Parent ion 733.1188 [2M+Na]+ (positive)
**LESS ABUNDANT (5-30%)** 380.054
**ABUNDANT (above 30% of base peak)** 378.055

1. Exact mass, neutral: 355.0645
2. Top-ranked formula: C16H18ClNO4S
3. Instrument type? Bruker timsTOF Pro 2
4. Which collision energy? 20 eV
5. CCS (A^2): 256.6
